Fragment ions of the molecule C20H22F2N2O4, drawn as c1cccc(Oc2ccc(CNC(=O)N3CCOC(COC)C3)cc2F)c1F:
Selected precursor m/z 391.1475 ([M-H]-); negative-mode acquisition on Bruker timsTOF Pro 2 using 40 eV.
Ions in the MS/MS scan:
mz,intensity,formula
73.029,14,C3H5O2-
111.022,4,
112.076,2,C6H10NO-
130.088,4,C6H12NO2-
133.076,5,
136.018,10,
164.017,18,
165.022,16,
165.034,5,C12H5O-
205.048,100,C12H7F2O-
260.054,24,C14H8F2NO2-
